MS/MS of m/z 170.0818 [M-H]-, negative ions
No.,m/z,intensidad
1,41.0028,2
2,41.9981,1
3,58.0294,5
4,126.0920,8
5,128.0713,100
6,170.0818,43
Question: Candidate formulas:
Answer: C8H13NO3 (-2.7 ppm)
Question: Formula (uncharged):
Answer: C8H13NO3
Question: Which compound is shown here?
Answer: 1-acetamidocyclopentane-1-carboxylic acid
Question: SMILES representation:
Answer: CC(=O)NC1(C(=O)O)CCCC1
Question: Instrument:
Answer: Orbitrap ID-X
Question: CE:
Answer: stepped or merged NCE 20/30/60
